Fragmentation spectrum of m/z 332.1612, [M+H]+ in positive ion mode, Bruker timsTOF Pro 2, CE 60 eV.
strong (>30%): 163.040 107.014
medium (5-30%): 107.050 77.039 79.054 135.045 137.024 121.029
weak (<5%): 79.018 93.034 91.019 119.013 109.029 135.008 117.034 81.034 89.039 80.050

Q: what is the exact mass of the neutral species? 331.1532. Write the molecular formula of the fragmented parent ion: C17H22N3O4+. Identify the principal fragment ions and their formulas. 163.040 C9H7O3+, 137.024 C7H5O3+, 135.045 C8H7O2+, 121.029 C7H5O2+, 107.050 C7H7O+, 107.014 C6H3O2+, 79.054 C6H7+, 77.039 C6H5+. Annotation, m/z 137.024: C7H5O3+. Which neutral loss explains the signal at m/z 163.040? C8H15N3O. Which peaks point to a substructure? 77.039 = phenyl. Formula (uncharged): C17H21N3O4. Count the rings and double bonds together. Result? 9. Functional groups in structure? amide; urea; benzene ring; piperidine. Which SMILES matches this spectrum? O=C(c1cccc2c1OCCO2)N1CCCC(N2CCNC2=O)C1.
